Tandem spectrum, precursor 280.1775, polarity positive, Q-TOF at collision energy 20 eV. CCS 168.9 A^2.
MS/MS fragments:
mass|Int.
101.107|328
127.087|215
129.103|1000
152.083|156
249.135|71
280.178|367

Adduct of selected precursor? [M+H]+
What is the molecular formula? C13H21N5O2
Inferred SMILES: CCCn1cc(NC(=O)N2CCCN(C)C(=O)C2)cn1
